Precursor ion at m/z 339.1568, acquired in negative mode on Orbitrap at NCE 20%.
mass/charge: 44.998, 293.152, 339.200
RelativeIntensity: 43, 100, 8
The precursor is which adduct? [M+HCOO]-. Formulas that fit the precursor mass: C8H19F5N6 (-1.8 ppm), C16H18N6 (-2.4 ppm), C13H27FN2S2 (-4.7 ppm); 11 CHNOPSFCl formulas within 5 ppm. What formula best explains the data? C16H18N6. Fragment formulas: 293.152 C16H17N6-. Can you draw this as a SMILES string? CC(C)c1ccc2ncnc(NCc3nccc(N)n3)c2c1.
